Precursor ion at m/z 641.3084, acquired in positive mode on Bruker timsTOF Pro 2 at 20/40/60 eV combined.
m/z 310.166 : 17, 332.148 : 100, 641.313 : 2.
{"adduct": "[2M+Na]+", "formula": "C17H19N5O", "fragments": "332.148 C17H19N5NaO+"}
